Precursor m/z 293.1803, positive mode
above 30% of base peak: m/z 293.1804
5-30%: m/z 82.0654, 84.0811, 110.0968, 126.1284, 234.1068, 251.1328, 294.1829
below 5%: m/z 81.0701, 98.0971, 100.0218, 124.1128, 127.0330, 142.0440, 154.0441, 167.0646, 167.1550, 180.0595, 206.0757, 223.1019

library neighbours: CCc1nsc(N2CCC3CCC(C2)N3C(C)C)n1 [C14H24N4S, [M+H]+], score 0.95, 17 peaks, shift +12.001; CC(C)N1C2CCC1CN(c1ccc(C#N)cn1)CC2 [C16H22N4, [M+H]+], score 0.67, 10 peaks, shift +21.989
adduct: [M+H]+
neutral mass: 292.1722
formula: C15H24N4S
fragments: 251.1328 C12H19N4S+; 234.1068 C12H16N3S+; 126.1284 C8H16N+; 110.0968 C7H12N+; 84.0811 C5H10N+
neutral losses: C3H6 (propene) to 251.1328
smiles: CC(C)N1C2CCC1CN(c1nc(C3CC3)ns1)CC2
name: 3-(3-cyclopropyl-1,2,4-thiadiazol-5-yl)-9-(propan-2-yl)-3,9-diazabicyclo[4.2.1]nonane
instrument: Bruker timsTOF Pro 2
collision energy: stepped 20/40/60 eV
ccs: 165.1
